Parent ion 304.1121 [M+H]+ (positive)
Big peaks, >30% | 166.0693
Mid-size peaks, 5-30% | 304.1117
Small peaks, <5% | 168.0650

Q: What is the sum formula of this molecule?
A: C15H17N3O2S
Q: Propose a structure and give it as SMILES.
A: CC(NC(=O)c1ccc(O)nc1)c1nc2c(s1)CCCC2
Q: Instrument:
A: Bruker timsTOF Pro 2
Q: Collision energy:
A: 20 eV
Q: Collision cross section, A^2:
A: 172.4
